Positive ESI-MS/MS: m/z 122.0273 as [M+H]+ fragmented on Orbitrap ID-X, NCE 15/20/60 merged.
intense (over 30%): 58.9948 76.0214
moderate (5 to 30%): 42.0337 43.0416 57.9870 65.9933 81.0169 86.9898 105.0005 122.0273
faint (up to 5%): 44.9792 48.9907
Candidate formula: C3H7NO2S. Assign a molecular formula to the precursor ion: C3H8NO2S+. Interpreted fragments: 105.0005 C3H5O2S+; 76.0214 C2H6NS+; 58.9948 C2H3S+. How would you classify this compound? Organic acids and derivatives > Carboxylic acids and derivatives > Amino acids, peptides, and analogues. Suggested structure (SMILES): NC(CS)C(=O)O. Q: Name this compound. L-cysteine.
